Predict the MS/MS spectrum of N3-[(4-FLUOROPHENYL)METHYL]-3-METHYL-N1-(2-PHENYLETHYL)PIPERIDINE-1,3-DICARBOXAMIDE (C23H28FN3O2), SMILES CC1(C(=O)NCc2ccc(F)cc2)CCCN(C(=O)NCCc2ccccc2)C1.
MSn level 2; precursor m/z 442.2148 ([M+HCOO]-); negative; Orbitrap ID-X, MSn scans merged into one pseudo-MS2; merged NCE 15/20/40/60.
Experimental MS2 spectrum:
<productMz>41.998 44.998 55.019 75.024 95.030 137.077 150.036 180.083 249.141 396.209</productMz>
<rel>10 7 2 4 29 4 4 43 100 12</rel>
